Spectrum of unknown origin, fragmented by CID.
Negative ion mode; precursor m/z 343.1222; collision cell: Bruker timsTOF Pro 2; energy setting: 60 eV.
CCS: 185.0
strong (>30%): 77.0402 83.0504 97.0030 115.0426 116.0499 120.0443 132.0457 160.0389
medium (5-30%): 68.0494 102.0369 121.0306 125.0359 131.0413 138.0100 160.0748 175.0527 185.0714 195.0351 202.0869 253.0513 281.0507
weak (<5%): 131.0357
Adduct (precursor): [M-H]-. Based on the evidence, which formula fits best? C19H21ClN2O2. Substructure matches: amide, benzene ring, aryl chloride. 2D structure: c1ccccc1C(=O)NC(C(=O)NCc1cccc(Cl)c1)C(C)C.
